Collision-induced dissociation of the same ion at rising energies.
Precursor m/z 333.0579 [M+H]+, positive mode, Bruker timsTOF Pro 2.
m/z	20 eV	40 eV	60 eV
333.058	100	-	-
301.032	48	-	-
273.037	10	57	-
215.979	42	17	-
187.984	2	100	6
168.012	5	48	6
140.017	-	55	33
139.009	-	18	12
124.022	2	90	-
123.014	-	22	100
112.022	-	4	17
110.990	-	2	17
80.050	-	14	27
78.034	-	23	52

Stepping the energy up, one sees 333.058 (C12H17N2O5S2+) lose its lead to 123.014 (C6H5NS+).
Formula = C12H16N2O5S2
Smiles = O=S(=O)(c1ccc(SCC(=O)OC)nc1)N1CCOCC1
